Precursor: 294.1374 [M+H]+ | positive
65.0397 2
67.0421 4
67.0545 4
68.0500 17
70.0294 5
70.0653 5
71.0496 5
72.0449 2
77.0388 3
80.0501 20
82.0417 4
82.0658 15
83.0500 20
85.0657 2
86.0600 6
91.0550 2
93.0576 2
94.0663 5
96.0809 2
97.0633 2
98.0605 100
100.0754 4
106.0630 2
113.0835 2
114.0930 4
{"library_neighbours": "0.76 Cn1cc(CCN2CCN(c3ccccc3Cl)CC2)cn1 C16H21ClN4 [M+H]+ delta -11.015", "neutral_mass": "293.1297", "candidate_formulas": "C12H23NO5S (+1.5 ppm), C13H19N5OS (-3.1 ppm), C14H25Cl2NO (-4.1 ppm); 24 CHNOPSFCl formulas within 10 ppm", "formula": "C12H23NO5S", "precursor_ion": "C12H24NO5S+", "diagnostic_ions": "70.0653 = pyrrolinium (proline/pyrrolidine immonium)", "smiles": "COCC1CC(OC)CN1S(=O)(=O)CC1CCOC1", "name": "(2S,4S)-4-methoxy-2-(methoxymethyl)-1-[(oxolan-3-yl)methanesulfonyl]pyrrolidine", "instrument": "Bruker timsTOF Pro 2", "collision_energy": "60 eV", "ccs": "157.0"}
